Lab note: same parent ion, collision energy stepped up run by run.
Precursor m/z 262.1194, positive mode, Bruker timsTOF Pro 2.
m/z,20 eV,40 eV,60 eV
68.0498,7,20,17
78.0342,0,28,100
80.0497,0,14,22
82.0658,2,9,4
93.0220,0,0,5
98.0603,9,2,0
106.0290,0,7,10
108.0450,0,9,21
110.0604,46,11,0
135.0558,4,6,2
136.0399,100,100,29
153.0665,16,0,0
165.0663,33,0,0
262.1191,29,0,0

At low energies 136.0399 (C7H6NO2+) dominates the spectrum; 78.0342 (C5H4N+) does so at high energies.
Question: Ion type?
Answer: [M+H]+
Question: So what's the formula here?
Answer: C13H15N3O3
Question: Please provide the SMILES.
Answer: COc1ncccc1C(=O)NCc1c(C)noc1C
Question: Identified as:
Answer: N-[(3,5-dimethyl-1,2-oxazol-4-yl)methyl]-2-methoxypyridine-3-carboxamide
